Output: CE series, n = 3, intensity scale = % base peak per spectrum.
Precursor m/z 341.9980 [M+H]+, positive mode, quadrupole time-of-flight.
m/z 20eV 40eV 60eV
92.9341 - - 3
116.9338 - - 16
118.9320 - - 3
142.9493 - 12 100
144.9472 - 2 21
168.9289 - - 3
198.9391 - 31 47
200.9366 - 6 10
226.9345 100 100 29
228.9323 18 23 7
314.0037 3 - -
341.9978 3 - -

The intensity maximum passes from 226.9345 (C8H4BrO3+) at low energy to 142.9493 (C5H4Br+) at high energy.
- Formula: C13H12BrNO5
- What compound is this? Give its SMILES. CC1(NC(=O)c2cc(Br)c3c(c2)OCO3)CCOC1=O
